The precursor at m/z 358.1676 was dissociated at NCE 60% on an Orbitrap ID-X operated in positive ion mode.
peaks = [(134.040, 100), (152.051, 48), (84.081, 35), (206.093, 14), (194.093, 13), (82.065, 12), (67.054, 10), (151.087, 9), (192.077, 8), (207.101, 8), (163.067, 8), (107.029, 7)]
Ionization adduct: [M+H]+
Theoretical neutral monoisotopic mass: 357.1601
Elemental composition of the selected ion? C18H21FN5O2+
Fragment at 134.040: C8H5FN+
Neutral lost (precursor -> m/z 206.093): C8H9FN2
Telltale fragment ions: 84.081 = tetrahydropyridinium (piperidine type)
Formula: C18H20FN5O2
RDB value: 11
Class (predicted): Benzenoids > Benzene and substituted derivatives > Benzonitriles
Putative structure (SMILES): Cn1c(=O)cc(N2CCCC(N)C2)n(Cc2cc(F)ccc2C#N)c1=O
What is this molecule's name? Trelagliptin
